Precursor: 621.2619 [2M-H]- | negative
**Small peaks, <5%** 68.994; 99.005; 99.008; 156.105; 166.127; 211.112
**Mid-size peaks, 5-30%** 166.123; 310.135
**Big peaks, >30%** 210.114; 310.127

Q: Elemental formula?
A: C13H20F3NO4
Q: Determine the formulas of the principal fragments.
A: 210.114 C11H16NO3-; 166.123 C10H16NO-
Q: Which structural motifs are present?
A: carboxylic acid; amide; piperidine; trifluoromethyl
Q: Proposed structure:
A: O=C(O)CCC1CCCCN1C(=O)CCOCC(F)(F)F
Q: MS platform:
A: Bruker timsTOF Pro 2
Q: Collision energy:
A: stepped 20/40/60 eV
Q: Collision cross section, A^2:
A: 235.6
